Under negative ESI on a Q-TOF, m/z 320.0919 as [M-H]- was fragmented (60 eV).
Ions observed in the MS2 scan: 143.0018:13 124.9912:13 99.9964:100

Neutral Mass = 321.0993
Formula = C14H16ClN5O2
Fragments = 143.0018 C5H4ClN2O-, 124.9912 C5H2ClN2-, 99.9964 C4H3ClN-
Rdbe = 9
Groups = amide, lactam, pyrazole, aryl chloride
Smiles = CN1C(=O)CC(NC(=O)c2cc(Cl)c[nH]2)C1c1ccnn1C
Name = 4-chloro-N-[(2R,3R)-1-methyl-2-(1-methyl-1H-pyrazol-5-yl)-5-oxopyrrolidin-3-yl]-1H-pyrrole-2-carboxamide
